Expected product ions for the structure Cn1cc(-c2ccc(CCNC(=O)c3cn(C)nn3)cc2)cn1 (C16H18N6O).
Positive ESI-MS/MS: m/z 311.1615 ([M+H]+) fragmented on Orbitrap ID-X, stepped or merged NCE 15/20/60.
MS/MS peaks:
117.0696 (9)
143.0727 (14)
144.0805 (20)
158.0963 (12)
185.1074 (100) = C12H13N2+
200.1182 (11) = C12H14N3+
224.1186 (11)
238.1342 (11)
240.1372 (42)
255.1608 (11)
265.1450 (10)
311.1616 (40) = C16H19N6O+
